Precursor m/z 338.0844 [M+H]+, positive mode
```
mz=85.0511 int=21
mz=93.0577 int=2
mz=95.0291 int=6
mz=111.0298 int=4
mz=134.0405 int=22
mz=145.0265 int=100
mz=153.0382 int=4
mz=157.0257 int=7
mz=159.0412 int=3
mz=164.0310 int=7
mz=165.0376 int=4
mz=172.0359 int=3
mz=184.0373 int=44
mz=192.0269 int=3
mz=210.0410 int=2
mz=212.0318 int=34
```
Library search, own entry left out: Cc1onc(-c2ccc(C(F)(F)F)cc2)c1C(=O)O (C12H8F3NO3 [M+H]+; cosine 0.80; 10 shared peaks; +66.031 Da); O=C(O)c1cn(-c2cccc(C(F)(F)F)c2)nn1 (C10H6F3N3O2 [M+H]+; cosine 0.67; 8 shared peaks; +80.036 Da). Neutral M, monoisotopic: 337.0787. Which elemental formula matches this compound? C14H10F3N5O2. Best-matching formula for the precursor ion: C14H11F3N5O2+. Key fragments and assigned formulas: 212.0318 C10H5F3NO+, 184.0373 C9H5F3N+, 145.0265 C7H4F3+, 111.0298 C3H3N4O+, 85.0511 C2H5N4+. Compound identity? 5-methyl-N-(4H-1,2,4-triazol-3-yl)-3-[4-(trifluoromethyl)phenyl]-1,2-oxazole-4-carboxamide. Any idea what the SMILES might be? n1nc[nH]c1NC(=O)c1c(-c2ccc(C(F)(F)F)cc2)noc1C. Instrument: Bruker timsTOF Pro 2. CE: 60 eV. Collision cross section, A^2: 175.5.
